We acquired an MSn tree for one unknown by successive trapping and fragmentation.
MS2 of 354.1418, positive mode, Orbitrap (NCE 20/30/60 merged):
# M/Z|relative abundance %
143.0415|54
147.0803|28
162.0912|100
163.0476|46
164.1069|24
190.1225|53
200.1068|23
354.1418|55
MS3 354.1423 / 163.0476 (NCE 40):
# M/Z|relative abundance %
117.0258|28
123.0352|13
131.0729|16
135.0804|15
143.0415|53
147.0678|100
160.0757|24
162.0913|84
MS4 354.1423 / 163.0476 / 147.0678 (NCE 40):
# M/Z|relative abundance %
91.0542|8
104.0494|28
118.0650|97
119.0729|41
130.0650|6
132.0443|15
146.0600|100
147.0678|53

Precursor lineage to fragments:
C17H19F3N3O2+, minus C11H13NO2 gives C6H6F3N2+
ADDUCT: [M+H]+
FORMULA: C17H18F3N3O2
SMILES: C(C)(C(=O)N1CCc2cccc(OC)c2C1)n1ccc(C(F)(F)F)n1
